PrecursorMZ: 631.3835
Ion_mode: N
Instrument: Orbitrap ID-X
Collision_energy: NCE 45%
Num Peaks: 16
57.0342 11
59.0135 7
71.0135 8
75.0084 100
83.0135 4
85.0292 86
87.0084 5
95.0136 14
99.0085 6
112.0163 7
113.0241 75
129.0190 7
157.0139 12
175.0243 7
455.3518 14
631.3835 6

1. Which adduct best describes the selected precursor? [M-H]-
2. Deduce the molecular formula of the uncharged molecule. C36H56O9
3. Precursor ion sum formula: C36H55O9-
4. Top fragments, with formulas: 455.3518 C30H47O3-, 157.0139 C6H5O5-, 113.0241 C5H5O3-, 95.0136 C5H3O2-, 85.0292 C4H5O2-, 75.0084 C2H3O3-, 71.0135 C3H3O2-, 57.0342 C3H5O-
5. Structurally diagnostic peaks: 175.0243 = glucuronate minus water; 113.0241 = hexuronic-acid or hexose ring fragment; 59.0135 = acetate or sugar cross-ring ion
6. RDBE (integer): 9
7. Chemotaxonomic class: Lipids and lipid-like molecules > Prenol lipids > Terpene glycosides
8. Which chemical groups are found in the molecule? carboxylic acid; alcohol; glycoside
9. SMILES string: CC1(C)CCC2(C(=O)O)CCC3(C)C(=CCC4C5(C)CCC(OC6OC(C(=O)O)C(O)C(O)C6O)C(C)(C)C5CCC43C)C2C1
10. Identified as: Calenduloside E
